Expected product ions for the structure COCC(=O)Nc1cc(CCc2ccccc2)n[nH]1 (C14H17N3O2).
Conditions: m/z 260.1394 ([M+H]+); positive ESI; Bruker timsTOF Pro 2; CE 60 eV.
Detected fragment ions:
large [>30%] | 91.054 [C7H7+] 108.056 [C5H6N3+] 109.064 81.045 [C4H5N2+] 77.039 [C6H5+]
medium [5-30%] | 82.053 [C4H6N2+] 103.055 [C8H7+] 105.070 [C8H9+] 79.054 [C6H7+] 96.056 [C4H6N3+] 80.049 [C5H6N+] 97.063
